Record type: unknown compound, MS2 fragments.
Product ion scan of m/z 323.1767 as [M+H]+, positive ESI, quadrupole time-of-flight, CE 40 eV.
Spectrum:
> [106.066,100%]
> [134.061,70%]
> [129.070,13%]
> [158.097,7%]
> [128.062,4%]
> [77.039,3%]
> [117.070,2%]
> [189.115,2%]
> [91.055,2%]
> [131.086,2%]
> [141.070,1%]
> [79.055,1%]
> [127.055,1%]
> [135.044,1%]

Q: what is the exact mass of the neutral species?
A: 322.1681
Q: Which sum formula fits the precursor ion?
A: C20H23N2O2+
Q: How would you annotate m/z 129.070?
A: C10H9+
Q: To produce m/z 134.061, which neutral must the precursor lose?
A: C12H15NO
Q: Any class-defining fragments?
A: 77.039 = phenyl
Q: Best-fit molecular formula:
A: C20H22N2O2
Q: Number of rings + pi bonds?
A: 11
Q: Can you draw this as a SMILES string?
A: NC(=O)c1ccc(CN2CCOC3(CCc4ccccc43)C2)cc1
